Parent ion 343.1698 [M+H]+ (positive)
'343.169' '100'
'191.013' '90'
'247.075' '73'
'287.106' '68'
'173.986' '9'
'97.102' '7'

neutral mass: 342.1613
formula: C16H26N2O4S
fragments: 287.106 C12H19N2O4S+, 247.075 C9H15N2O4S+, 173.986 C5H4NO4S+, 97.102 C7H13+
smiles: C1(NC(=O)c2ccc(S(=O)(=O)NC(C)(C)C)o2)CCCCC1C
instrument: Bruker timsTOF Pro 2
collision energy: 20 eV
